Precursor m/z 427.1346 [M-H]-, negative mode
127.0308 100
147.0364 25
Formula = C22H22ClFN4O2
Smiles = O=C(NC1CCN(CCOc2ccc(Cl)cc2)CC1)c1cc2nccnc2cc1F
Instrument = Bruker timsTOF Pro 2
Collision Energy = 60 eV
Ccs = 214.8
